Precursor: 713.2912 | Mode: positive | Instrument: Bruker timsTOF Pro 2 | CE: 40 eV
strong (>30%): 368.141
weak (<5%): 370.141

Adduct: [2M+Na]+
Formula: C18H23N3O2S
